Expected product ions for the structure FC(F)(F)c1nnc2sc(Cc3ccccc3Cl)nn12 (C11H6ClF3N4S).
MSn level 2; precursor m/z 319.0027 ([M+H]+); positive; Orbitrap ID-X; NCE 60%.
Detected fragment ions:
180.9840:3 125.0147:100 [C7H6Cl+] 120.9803:3 102.9698:7 89.0381:5 [C7H5+]
